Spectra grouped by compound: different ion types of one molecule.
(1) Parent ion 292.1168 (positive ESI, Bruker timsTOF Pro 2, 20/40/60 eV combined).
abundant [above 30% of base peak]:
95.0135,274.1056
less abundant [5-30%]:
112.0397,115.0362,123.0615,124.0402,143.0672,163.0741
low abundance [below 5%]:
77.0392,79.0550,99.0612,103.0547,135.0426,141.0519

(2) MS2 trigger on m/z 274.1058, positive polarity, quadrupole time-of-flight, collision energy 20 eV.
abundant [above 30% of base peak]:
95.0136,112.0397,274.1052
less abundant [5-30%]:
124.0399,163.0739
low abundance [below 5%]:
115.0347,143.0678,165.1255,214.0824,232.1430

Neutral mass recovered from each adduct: 291.1095 from 292.1168 as [M+H]+, 291.1091 from 274.1058 as [M+H-H2O]+.
Formula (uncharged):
C13H16F3NO3
Assign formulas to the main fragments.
from the [M+H-H2O]+ precursor, 163.0739 C8H10F3+, 124.0399 C6H6NO2+, 115.0347 C6H5F2+, 112.0397 C5H6NO2+, 95.0136 C5H3O2+
Putative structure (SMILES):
O=C(NCC1(O)CCCC(C(F)(F)F)C1)c1ccco1
